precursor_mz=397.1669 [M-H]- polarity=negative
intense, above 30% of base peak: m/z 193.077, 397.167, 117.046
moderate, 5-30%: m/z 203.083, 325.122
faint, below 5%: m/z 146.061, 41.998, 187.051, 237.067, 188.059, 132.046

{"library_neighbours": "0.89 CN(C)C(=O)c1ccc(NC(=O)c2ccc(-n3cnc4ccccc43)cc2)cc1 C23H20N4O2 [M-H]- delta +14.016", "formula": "C24H22N4O2", "fragments": "203.083 C11H11N2O2-; 193.077 C13H9N2-; 117.046 C7H5N2-", "diagnostic_ions": "41.998 = cyanate", "smiles": "CN(C)C(=O)Cc1ccc(NC(=O)c2ccc(-n3cnc4ccccc43)cc2)cc1", "instrument": "Orbitrap ID-X", "collision_energy": "stepped or merged NCE 20/45/60"}
